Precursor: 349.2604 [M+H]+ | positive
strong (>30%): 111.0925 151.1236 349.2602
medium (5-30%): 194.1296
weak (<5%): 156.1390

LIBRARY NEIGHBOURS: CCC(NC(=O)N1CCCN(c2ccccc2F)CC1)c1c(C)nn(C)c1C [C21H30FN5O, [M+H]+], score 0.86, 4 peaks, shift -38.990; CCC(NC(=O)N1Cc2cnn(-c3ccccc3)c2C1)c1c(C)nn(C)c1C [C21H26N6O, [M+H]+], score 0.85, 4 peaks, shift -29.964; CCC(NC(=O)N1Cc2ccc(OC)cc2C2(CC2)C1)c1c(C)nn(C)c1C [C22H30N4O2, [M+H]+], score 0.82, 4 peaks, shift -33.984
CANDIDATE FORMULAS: C19H32N4O2 (+1.7 ppm), C19H40OS2 (+3.1 ppm), C18H36O6 (+5.6 ppm), C16H36N4O2S (-8.0 ppm); 15 CHNOPSFCl formulas within 10 ppm
FORMULA: C19H32N4O2
FRAGMENTS: 194.1296 C10H16N3O+; 151.1236 C9H15N2+; 111.0925 C6H11N2+
SMILES: CCOC1CC(NC(=O)NC(CC)c2c(C)nn(C)c2C)C12CCC2
INSTRUMENT: Bruker timsTOF Pro 2
COLLISION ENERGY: 20 eV
CCS: 196.2
